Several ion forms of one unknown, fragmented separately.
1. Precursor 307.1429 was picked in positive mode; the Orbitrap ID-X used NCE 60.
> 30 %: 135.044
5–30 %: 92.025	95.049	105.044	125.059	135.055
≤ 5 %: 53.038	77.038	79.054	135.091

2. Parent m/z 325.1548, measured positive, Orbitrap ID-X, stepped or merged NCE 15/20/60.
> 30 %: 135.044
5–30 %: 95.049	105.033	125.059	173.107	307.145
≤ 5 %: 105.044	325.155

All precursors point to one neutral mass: 324.1462 from 307.1429 as [M+H-H2O]+, 324.1475 from 325.1548 as [M+H]+.
Q: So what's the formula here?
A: C19H20N2O3
Q: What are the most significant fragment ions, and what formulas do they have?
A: from the [M+H]+ precursor, 307.145 C19H19N2O2+; 173.107 C11H13N2+; 135.044 C8H7O2+; 105.033 C7H5O+; 95.049 C6H7O+
Q: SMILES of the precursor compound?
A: CCC1=NN(C(=O)c2ccc(OC)cc2)C(O)(c2ccccc2)C1
